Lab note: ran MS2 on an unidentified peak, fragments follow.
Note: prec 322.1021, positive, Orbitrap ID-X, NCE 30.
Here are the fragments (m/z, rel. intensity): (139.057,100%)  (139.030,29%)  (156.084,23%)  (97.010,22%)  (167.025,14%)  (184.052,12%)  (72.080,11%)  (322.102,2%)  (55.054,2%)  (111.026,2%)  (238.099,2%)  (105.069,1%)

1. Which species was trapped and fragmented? [M+H]+
2. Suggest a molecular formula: C17H20ClNOS
3. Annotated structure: CC(C)(CNC(=O)CCc1cccc(Cl)c1)c1ccsc1
